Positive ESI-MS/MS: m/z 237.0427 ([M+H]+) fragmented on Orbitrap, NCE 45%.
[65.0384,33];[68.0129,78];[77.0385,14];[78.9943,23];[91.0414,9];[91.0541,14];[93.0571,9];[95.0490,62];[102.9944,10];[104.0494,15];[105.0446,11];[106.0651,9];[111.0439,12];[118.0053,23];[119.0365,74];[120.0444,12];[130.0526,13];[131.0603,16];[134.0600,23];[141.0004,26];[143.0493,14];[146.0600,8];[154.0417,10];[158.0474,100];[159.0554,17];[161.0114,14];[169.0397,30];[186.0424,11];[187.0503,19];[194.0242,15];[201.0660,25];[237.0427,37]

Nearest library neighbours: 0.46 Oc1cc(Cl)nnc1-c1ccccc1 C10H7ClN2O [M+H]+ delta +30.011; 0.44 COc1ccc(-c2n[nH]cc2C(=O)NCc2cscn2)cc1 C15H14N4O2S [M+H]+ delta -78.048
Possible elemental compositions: C11H9ClN2O2 (+0.7 ppm), C10H9N2O3P (+1.5 ppm), C8H10ClFN2O3 (-4.1 ppm), C7H7F3N4S (+4.5 ppm); 12 CHNOPSFCl formulas within 5 ppm
What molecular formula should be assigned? C11H9ClN2O2
Substructure-indicative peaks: 77.0385 = phenyl
Functional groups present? methoxy, benzene ring, aryl chloride
Canonical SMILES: COc1cc(Cl)nn(-c2ccccc2)c1=O
What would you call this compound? 6-Chloro-4-methoxy-2-phenyl-3(2H)-pyridazinone
